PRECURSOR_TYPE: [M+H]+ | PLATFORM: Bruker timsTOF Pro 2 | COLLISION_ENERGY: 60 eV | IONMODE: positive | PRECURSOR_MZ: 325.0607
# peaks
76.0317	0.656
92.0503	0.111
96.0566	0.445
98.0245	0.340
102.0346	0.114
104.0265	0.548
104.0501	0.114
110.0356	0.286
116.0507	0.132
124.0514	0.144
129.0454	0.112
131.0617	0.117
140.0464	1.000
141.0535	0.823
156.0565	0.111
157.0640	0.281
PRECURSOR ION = C12H13N4O5S+
FRAGMENTS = 140.0464 C5H6N3O2+; 124.0514 C5H6N3O+; 110.0356 C4H4N3O+; 104.0501 C7H6N+; 102.0346 C7H4N+; 96.0566 C4H6N3+; 92.0503 C6H6N+; 76.0317 C6H4+
FORMULA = C12H12N4O5S
GROUPS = carboxylic acid, amide, aniline nitrogen, sulfonamide, benzene ring, pyrazole
SMILES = c1cc(C(N)=O)cc(S(=O)(=O)Nc2cc(C(=O)O)n(C)n2)c1
